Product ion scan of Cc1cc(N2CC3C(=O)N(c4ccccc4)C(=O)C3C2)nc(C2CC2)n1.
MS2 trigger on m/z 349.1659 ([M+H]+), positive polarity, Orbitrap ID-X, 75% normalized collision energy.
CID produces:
mass/charge, Int.
42.0336, 23
53.0383, 17
54.0335, 13
67.0539, 25
68.0491, 30
81.0332, 8
92.0491, 13
94.0648, 19
95.0488, 12
96.0440, 16
104.0492, 5
130.0649, 100
133.0758, 29
135.0916, 5
162.1025, 48
200.1185, 7
202.1341, 7
241.0977, 8
349.1670, 18
